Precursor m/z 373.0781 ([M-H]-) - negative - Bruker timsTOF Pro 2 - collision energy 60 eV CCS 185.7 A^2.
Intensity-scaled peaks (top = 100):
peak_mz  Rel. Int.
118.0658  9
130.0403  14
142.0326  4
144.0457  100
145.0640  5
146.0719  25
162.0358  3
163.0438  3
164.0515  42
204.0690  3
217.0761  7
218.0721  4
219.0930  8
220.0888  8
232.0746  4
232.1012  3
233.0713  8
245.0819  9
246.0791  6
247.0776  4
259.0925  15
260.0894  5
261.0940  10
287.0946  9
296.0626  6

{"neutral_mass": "374.0849", "precursor_ion": "C17H14FN4O3S-", "fragments": "164.0515 C9H7FNO-, 146.0719 C8H8N3-, 144.0457 C9H6NO-", "formula": "C17H15FN4O3S", "rdbe": "12", "groups": "lactam; aniline nitrogen; sulfonamide; benzene ring; pyrazole; aryl fluoride", "smiles": "Cc1cc2cn[nH]c2cc1NS(=O)(=O)c1cc2c(cc1F)NC(=O)CC2"}
